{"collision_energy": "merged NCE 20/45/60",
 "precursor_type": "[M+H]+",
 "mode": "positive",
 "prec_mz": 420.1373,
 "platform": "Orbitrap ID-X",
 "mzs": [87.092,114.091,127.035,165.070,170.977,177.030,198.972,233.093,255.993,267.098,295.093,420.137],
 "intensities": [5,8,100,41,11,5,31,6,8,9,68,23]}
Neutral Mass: 419.1293
Formula: C20H19F2N3O5
Fragments: 233.093 C12H13N2O3+; 177.030 C8H5N2O3+; 127.035 C7H5F2+; 114.091 C6H12NO+
Name: Dolutegravir
Smiles: CC1CCOC2Cn3cc(C(=O)NCc4ccc(F)cc4F)c(=O)c(O)c3C(=O)N12
